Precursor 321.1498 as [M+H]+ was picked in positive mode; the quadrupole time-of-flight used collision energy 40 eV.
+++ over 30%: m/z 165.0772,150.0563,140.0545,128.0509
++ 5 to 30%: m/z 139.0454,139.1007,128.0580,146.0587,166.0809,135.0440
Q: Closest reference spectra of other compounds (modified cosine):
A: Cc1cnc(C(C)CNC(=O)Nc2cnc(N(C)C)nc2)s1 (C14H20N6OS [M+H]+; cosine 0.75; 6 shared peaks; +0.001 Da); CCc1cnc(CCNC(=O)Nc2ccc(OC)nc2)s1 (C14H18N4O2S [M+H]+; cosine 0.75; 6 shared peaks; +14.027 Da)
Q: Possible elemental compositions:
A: C9H23F2N4O4P (+0.1 ppm), C14H20N6OS (+1.9 ppm), C16H29ClS2 (+8.1 ppm); 40 CHNOPSFCl formulas within 10 ppm
Q: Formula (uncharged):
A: C14H20N6OS
Q: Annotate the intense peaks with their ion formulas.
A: 165.0772 C7H9N4O+; 140.0545 C7H10NS+; 139.0454 C7H9NS+
Q: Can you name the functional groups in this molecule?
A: urea, thiazole, pyrimidine
Q: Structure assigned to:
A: 1-[2-(dimethylamino)pyrimidin-5-yl]-3-[2-(4-methyl-1,3-thiazol-2-yl)propyl]urea
Q: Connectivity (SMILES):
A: Cc1csc(C(C)CNC(=O)Nc2cnc(N(C)C)nc2)n1
